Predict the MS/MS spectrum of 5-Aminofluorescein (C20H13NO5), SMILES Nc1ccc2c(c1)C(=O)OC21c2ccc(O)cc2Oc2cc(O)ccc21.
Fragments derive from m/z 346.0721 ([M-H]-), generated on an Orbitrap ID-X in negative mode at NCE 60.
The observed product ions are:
# m/z,rel. int.
300.0651,1000
260.0704,780
258.0912,86
301.0724,59
232.0756,42
302.0809,42
285.0541,40
41.0029,37
274.0864,37
233.0599,35
273.0783,33
257.0840,25
231.0677,24
256.0765,22
